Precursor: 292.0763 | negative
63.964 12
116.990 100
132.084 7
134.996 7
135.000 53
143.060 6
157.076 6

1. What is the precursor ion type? [M-H]-
2. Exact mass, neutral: 293.0834
3. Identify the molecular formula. C13H15N3O3S
4. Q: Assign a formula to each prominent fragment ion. 157.076 C10H9N2-; 143.060 C9H7N2-; 116.990 C3H3NO2S-; 63.964 O2S-
5. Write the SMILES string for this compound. CC(C(N)=O)S(=O)(=O)Cc1ccc(-n2cccn2)cc1
6. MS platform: Bruker timsTOF Pro 2
7. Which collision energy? 40 eV
8. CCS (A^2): 166.7
